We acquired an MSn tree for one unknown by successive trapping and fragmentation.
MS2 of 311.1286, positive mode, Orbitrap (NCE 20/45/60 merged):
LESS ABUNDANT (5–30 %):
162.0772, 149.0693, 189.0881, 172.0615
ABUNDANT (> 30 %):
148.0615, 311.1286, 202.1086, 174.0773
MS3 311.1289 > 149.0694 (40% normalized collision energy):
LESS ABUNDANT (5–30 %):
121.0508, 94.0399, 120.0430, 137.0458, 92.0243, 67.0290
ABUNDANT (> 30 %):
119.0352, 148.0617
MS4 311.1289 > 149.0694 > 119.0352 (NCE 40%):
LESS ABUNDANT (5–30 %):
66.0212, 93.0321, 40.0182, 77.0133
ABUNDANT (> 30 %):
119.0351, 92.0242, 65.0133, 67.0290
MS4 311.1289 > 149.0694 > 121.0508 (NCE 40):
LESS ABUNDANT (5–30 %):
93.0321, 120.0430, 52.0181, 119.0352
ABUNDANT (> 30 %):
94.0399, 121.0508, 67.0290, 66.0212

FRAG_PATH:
C12H19N6O2S+ -(C6H12NO2S)-> C6H7N5+ -(CH4N)-> C5H3N4+
C12H19N6O2S+ -(C6H12NO2S)-> C6H7N5+ -(CH2N)-> C5H5N4+
{"adduct": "[M+H]+", "formula": "C12H18N6O2S", "smiles": "CCS(=O)(=O)NC1CCN(c2ncnc3nc[nH]c23)CC1"}
